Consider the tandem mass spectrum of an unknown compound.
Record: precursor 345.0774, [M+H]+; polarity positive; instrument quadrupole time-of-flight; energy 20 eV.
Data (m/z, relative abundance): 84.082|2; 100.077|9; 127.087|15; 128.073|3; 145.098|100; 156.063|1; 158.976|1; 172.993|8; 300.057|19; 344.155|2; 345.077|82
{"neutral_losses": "CH3NO (formamide (or NH3 + CO)) to 300.057", "formula": "C15H18Cl2N2O3", "smiles": "c1(Cl)cc(Cl)ccc1CCC(=O)N1CCCC(O)(C(N)=O)C1"}
